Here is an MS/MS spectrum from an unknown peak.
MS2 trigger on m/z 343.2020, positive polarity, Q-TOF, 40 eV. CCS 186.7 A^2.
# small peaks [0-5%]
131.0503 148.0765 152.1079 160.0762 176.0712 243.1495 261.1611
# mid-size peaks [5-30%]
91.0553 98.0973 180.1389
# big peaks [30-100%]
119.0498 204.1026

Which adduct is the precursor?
[M+H]+
Mass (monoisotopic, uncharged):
342.1943
Formula, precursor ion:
C20H27N2O3+
Exercise: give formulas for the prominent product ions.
204.1026 C12H14NO2+, 180.1389 C11H18NO+, 119.0498 C8H7O+, 98.0973 C6H12N+, 91.0553 C7H7+
What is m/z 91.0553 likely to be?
C7H7+
Going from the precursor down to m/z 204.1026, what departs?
C8H13NO
Do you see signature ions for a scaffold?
91.0553 = benzyl/tropylium
Molecular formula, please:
C20H26N2O3
Double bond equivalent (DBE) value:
9
List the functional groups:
amide, benzene ring
Write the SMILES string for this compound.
O=C(NCCCN(C(=O)C1CCC1)C1CC1)C1COc2ccccc21
Compound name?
N-[3-(1-cyclobutyl-N-cyclopropylformamido)propyl]-2,3-dihydro-1-benzofuran-3-carboxamide
